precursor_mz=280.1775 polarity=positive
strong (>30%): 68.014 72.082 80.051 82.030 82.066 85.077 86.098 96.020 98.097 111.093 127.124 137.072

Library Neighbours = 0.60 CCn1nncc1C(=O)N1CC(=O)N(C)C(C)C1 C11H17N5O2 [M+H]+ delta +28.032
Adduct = [M+H]+
Candidate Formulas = C13H21N5O2 (+2.5 ppm), C11H26N3O3P (-3.4 ppm), C8H22ClN9 (+5.6 ppm), C10H25N5O2S (-9.6 ppm); 8 CHNOPSFCl formulas within 10 ppm
Formula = C13H21N5O2
Smiles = CCCN1CCCN(C(=O)c2cnnn2CC)CC1=O
Instrument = Bruker timsTOF Pro 2
Collision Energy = 60 eV
Ccs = 165.6
